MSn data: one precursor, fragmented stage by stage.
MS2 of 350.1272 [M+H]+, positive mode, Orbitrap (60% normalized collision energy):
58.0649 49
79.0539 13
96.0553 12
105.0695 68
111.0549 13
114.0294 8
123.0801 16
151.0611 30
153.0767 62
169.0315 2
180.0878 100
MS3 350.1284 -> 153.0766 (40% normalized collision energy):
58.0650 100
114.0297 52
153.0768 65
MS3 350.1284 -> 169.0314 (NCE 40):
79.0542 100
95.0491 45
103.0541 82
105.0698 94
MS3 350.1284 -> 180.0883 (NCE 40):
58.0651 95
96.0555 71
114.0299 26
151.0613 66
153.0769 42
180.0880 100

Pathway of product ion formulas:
C15H20N5O3S+ -(C9H11NO2S)-> C6H9N4O+
C15H20N5O3S+ -(C7H11N5O)-> C8H9O2S+
C15H20N5O3S+ -(C8H10O2S)-> C7H10N5O+
formula: C15H19N5O3S
smiles: Cc1ccc(S(=O)(=O)NCc2nnc3n2CCN(C)C3=O)c(C)c1
